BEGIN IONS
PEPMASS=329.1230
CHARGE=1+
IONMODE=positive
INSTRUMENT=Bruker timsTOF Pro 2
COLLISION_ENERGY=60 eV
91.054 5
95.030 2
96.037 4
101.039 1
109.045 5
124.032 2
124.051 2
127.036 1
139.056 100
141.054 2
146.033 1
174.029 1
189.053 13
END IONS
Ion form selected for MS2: [M+H]+. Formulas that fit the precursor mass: C12H20F3N2O3P (-2.0 ppm), C14H15F3N4O2 (+3.1 ppm), C11H22ClFN4O2S (+6.5 ppm), C17H12N8 (-8.4 ppm); 59 CHNOPSFCl formulas within 10 ppm. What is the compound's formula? C14H15F3N4O2. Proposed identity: 3-(1-methyl-1H-pyrazol-3-yl)-1-[2,2,2-trifluoro-1-(4-methoxyphenyl)ethyl]urea. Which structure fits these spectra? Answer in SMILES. COc1ccc(C(NC(=O)Nc2ccn(C)n2)C(F)(F)F)cc1.
